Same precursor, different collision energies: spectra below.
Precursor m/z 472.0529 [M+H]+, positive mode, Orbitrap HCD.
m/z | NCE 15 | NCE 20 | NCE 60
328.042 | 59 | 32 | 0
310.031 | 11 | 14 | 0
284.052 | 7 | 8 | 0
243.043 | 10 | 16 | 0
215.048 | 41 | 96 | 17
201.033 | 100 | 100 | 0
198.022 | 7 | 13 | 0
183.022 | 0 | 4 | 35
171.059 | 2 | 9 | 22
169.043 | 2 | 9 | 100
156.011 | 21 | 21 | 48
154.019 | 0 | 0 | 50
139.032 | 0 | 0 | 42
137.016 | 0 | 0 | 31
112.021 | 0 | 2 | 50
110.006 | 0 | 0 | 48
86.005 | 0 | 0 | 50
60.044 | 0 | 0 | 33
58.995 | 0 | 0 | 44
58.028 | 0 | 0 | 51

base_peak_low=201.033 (C7H9N2O3S+); base_peak_high=169.043 (C7H9N2OS+)
Elemental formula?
C15H17N7O5S3
Structural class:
Organic acids and derivatives > Carboxylic acids and derivatives > Amino acids, peptides, and analogues
Common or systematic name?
cefmetazole
SMILES:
C(=O)(CSCC#N)NC1(OC)C(=O)N2C(C(=O)O)=C(CSc3nnnn3C)CSC21
